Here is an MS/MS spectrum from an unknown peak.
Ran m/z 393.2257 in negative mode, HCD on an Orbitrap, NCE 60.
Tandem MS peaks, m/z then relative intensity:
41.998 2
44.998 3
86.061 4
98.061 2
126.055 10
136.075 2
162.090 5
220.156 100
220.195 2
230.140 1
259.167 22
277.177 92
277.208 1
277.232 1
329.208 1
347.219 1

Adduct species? [M+HCOO]-
What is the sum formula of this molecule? C17H28N6O2
Structure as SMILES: c1(C)nc(N2CCN(C)CC2)nc(C)c1NC(=O)CNC(=O)CCC
